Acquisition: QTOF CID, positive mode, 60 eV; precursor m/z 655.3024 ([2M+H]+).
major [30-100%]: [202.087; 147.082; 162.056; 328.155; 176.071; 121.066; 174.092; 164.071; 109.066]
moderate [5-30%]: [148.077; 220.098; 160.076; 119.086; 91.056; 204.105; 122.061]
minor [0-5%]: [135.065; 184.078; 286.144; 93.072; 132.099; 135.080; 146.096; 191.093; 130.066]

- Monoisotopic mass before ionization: 327.1471
- Molecular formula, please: C19H21NO4
- Top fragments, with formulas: 202.087 C12H12NO2+, 162.056 C9H8NO2+, 147.082 C10H11O+
- Structural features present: lactam; alcohol; benzene ring
- Give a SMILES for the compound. Cc1ccccc1OCC(O)COc1ccc2c(c1)CCC(=O)N2
- Any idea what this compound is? 6-[2-hydroxy-3-(2-methylphenoxy)propoxy]-1,2,3,4-tetrahydroquinolin-2-one
